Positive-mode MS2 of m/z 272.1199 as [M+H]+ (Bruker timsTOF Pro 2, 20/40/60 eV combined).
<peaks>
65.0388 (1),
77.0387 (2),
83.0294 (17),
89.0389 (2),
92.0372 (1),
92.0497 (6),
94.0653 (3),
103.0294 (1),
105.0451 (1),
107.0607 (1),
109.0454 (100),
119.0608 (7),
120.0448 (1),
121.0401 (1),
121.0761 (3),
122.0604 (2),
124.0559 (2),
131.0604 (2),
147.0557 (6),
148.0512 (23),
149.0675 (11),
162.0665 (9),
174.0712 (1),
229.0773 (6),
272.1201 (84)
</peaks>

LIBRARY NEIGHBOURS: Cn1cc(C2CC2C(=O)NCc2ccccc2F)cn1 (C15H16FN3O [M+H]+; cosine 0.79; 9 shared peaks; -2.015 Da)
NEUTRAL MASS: 271.1121
CANDIDATE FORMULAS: C15H14FN3O (+2.0 ppm), C12H15F2N3O2 (-2.2 ppm), C10H20F2NO3P (-8.3 ppm); 20 CHNOPSFCl formulas within 10 ppm
FORMULA: C15H14FN3O
FRAGMENTS: 229.0773 C13H10FN2O+; 162.0665 C8H8N3O+; 148.0512 C7H6N3O+; 147.0557 C8H7N2O+; 119.0608 C7H7N2+; 109.0454 C7H6F+
SMILES: O=C(NCc1ccc(F)cc1)c1cncnc1C1CC1
